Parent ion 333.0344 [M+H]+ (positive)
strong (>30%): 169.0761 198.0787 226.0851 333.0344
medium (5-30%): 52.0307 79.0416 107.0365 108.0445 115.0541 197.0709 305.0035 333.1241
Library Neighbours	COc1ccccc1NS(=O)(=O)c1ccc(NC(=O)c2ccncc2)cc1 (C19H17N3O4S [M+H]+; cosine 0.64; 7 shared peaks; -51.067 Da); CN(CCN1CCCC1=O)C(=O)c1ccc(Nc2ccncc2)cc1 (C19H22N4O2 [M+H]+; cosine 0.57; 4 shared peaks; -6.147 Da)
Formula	C14H13BrN4O
Smiles	CCOc1ccc(-n2nc3ccc(N)c(Br)c3n2)cc1
Instrument	Orbitrap ID-X, MSn scans merged into one pseudo-MS2
Collision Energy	NCE 20/40/45/60 merged
